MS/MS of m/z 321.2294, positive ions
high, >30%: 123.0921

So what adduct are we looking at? [M+H]+. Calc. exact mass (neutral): 320.2212. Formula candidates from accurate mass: C17H28N4O2 (+2.8 ppm), C16H33ClN2O2 (-2.9 ppm), C12H29ClN8 (+5.5 ppm), C10H25FN10O (+7.6 ppm), C14H32N4O2S (-7.7 ppm); 12 CHNOPSFCl formulas within 10 ppm. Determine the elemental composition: C17H28N4O2. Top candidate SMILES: Cc1nn(C)c(C)c1CN1CC(C)C(C(=O)N2CCOCC2)C1. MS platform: Bruker timsTOF Pro 2. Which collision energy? 20/40/60 eV combined.
